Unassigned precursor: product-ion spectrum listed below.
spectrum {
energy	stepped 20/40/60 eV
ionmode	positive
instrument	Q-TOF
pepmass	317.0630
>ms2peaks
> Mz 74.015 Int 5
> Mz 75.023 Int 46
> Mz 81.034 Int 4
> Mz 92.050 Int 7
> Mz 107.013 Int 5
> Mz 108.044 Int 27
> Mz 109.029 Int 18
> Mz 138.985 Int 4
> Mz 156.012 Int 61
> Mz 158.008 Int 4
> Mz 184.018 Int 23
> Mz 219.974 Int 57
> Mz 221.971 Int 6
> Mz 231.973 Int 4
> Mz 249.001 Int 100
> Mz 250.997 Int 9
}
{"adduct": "[M+H]+", "neutral_losses": "C5H8 (isoprene (C5H8)) to 249.001", "formula": "C12H16N2O4S2", "rdbe": "6", "smiles": "CC1=CCN(S(=O)(=O)c2cccc(S(N)(=O)=O)c2)CC1"}
